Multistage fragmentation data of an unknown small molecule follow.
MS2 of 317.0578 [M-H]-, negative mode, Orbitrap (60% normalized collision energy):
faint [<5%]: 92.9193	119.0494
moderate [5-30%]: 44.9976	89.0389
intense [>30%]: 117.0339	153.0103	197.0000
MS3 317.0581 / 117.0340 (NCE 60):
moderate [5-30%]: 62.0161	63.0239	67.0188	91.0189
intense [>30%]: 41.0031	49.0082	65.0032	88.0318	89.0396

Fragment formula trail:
C17H14ClO4-, minus C9H9ClO3 gives C8H5O-
{"formula": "C17H15ClO4", "smiles": "O=C(C=Cc1ccc(Cl)c(O)c1)OCCc1cccc(O)c1"}
